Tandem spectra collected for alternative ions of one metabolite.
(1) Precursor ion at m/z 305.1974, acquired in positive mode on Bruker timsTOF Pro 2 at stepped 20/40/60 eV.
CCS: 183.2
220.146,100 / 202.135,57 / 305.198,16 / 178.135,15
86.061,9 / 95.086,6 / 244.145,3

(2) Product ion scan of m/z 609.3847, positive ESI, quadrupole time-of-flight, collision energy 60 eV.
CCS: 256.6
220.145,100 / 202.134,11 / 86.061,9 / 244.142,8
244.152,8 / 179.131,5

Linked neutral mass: 304.1901 from 305.1974 as [M+H]+, 304.1887 from 609.3847 as [2M+H]+
Formula: C16H24N4O2
Fragments: from the [2M+H]+ precursor, 244.142 C14H18N3O+, 220.145 C12H18N3O+, 202.134 C12H16N3+, 86.061 C4H8NO+
Smiles: O=C(CC1COCCN1)Nc1cc(C2CC3CCC2C3)[nH]n1
